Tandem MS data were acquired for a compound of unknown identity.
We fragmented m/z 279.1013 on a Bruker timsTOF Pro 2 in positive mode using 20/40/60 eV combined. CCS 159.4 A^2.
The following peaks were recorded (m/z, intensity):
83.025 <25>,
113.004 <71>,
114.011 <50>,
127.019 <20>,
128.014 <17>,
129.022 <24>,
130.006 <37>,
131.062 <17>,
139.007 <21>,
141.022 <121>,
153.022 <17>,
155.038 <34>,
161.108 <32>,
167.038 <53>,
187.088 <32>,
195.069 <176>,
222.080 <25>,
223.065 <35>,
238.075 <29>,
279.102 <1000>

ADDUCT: [M+H]+
FORMULA: C13H15ClN4O
NAME: 3-chloro-4-[3-(3-methyl-1,2,4-oxadiazol-5-yl)piperidin-1-yl]pyridine
SMILES: Cc1noc(C2CCCN(c3ccncc3Cl)C2)n1
